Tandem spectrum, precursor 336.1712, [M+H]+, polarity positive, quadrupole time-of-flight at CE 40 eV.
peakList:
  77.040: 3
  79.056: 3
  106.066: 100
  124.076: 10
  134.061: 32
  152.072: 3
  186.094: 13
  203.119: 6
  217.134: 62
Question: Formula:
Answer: C20H21N3O2
Question: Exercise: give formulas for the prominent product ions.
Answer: 217.134 C13H17N2O+, 134.061 C8H8NO+, 106.066 C7H8N+
Question: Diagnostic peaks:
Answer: 77.040 = phenyl
Question: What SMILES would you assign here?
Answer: c1(CC)ccnc(C(=O)N2CCCCC2c2nc3ccccc3o2)c1
